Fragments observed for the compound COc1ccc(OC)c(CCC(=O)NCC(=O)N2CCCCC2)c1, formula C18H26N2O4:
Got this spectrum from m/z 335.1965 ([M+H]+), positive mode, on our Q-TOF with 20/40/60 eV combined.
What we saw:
major, above 30% of base peak at m/z 86.097 [C5H12N+] 121.065 [C8H9O+] 151.076 [C9H11O2+].
moderate, 5-30% at m/z 91.055 [C7H7+] 143.118 [C7H15N2O+] 165.091 [C10H13O2+] 193.087 [C11H13O3+] 250.108 [C13H16NO4+].
Ion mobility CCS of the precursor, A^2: 179.3
